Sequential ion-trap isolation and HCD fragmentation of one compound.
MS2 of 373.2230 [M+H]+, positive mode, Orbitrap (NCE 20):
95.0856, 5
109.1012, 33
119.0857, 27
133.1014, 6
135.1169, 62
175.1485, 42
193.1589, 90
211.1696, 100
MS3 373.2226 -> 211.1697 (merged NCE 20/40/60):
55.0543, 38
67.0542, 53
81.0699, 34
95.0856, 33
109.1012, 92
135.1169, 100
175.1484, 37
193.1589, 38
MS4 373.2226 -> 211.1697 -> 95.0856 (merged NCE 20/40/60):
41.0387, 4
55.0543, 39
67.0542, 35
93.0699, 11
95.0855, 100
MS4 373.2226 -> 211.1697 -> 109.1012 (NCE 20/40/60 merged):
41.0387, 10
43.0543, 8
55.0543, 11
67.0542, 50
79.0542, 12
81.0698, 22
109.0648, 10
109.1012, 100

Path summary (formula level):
C19H33O7+ -(C6H10O5)-> C13H23O2+ -(C6H12O2)-> C7H11+
C19H33O7+ -(C6H10O5)-> C13H23O2+ -(C5H10O2)-> C8H13+
formula: C19H32O7
class: Fatty acyl glycosides
np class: Terpenoids / Apocarotenoids
smiles: CC1=CC(=O)CC(C)(C)C1CCC(C)OC1OC(CO)C(O)C(O)C1O
name: 3,5,5-Trimethyl-4-[3-(beta-D-glucopyranosyloxy)butyl]-2-cyclohexene-1-one
